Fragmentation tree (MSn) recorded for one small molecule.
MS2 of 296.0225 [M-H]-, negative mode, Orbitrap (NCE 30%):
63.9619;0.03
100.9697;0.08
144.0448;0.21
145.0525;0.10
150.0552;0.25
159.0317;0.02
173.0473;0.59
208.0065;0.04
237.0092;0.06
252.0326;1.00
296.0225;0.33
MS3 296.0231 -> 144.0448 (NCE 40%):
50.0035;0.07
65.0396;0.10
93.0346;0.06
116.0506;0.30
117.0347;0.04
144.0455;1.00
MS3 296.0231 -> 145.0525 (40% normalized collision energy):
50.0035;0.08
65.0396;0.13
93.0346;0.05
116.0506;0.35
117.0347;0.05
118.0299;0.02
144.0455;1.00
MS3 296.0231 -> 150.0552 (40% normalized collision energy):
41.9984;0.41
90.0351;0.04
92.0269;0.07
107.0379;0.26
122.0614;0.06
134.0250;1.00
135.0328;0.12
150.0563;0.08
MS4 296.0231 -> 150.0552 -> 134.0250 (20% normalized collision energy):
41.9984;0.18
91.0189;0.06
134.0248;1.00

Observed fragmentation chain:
C12H10NO6S- -(C4H2O4S)-> C8H8NO2- -(CH4)-> C7H4NO2-
Which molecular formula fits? C12H11NO6S. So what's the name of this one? 2-(furan-3-sulfonamido)-4-methoxybenzoic acid. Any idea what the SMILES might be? COc1ccc(C(=O)O)c(NS(=O)(=O)c2ccoc2)c1.
